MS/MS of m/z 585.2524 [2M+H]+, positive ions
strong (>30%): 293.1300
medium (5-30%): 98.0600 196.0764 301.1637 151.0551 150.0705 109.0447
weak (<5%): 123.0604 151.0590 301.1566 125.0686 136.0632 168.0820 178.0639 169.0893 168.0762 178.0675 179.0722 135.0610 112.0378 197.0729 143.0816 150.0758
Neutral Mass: 292.1223
Formula: C15H17FN2O3
Fragments: 293.1300 C15H18FN2O3+, 196.0764 C10H11FNO2+, 151.0551 C9H8FO+, 150.0705 C9H9FN+, 98.0600 C5H8NO+
Diagnostic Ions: 109.0447 = fluorobenzyl
Smiles: CN1C(=O)CCC1C(=O)NC1(c2ccccc2F)COC1
Name: (2R)-N-[3-(2-fluorophenyl)oxetan-3-yl]-1-methyl-5-oxopyrrolidine-2-carboxamide
Instrument: Bruker timsTOF Pro 2
Collision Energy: stepped 20/40/60 eV
Ccs: 242.9
